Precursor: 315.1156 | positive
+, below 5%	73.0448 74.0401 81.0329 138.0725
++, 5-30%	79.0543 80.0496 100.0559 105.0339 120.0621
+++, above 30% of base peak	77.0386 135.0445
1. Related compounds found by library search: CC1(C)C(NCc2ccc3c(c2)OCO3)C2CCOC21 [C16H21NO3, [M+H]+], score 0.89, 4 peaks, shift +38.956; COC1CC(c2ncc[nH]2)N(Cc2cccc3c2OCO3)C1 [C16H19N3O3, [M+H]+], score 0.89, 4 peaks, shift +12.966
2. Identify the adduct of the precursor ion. [M+H]+
3. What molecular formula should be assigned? C14H16F2N2O4
4. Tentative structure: O=C(NCc1ccc2c(c1)OCO2)N1CC(F)(F)CC1CO
5. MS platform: Bruker timsTOF Pro 2
6. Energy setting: 60 eV
7. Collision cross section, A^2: 172.4
